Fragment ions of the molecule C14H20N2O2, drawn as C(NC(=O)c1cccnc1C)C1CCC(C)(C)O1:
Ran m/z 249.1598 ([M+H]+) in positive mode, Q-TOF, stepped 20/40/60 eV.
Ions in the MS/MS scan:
92.0505	38	C6H6N+
95.0863	5	C7H11+
120.0452	44	C7H6NO+
122.0608	8	C7H8NO+
137.0718	3	C7H9N2O+
231.1504	7	C14H19N2O+
249.1608	100	C14H21N2O2+
